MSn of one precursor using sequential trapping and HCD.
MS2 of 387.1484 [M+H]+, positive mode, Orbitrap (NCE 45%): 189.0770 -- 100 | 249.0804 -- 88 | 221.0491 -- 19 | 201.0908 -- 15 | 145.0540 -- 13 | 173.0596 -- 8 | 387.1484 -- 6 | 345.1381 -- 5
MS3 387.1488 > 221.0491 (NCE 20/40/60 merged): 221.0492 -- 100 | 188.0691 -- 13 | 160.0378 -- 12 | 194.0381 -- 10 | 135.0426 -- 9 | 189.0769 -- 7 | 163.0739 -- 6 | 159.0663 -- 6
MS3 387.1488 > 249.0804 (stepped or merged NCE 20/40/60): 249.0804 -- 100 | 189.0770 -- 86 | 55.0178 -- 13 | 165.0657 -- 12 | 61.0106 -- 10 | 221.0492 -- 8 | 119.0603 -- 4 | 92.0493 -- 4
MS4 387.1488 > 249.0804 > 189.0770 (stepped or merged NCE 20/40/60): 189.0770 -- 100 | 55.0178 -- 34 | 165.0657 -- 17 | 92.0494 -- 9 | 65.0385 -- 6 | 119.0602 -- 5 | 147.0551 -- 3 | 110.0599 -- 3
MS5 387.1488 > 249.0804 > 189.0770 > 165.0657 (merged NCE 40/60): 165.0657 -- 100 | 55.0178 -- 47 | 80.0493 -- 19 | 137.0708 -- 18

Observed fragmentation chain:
C19H23N4O3S+ -(C10H14O2)-> C9H9N4OS+
C19H23N4O3S+ -(C8H10O2)-> C11H13N4OS+ -(C2H4S)-> C9H9N4O+
formula: C19H22N4O3S
smiles: CCOc1cc(C2C3=C(CCCC3=O)Nc3nc(SCC)nn32)ccc1O
name: 9-(3-ethoxy-4-hydroxyphenyl)-2-(ethylsulfanyl)-5,6,7,9-tetrahydro[1,2,4]triazolo[5,1-b]quinazolin-8(4H)-one
